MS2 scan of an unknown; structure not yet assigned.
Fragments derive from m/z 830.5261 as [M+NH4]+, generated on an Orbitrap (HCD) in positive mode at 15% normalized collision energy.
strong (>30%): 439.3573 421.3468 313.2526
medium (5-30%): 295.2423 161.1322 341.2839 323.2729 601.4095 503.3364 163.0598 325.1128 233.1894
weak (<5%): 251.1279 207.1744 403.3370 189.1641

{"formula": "C43H72O14", "smiles": "COC1C=C2C(CCC(OC3OC(CO)C(O)C(O)C3O)C2(C)C)C2(C)CCC3(C)C(C(C)C(O)C(C=C(C)C)OC4OC(CO)C(O)C(O)C4O)CCC3(C)C12", "name": "Karaviloside V", "reported_from": "Momordica charantia"}
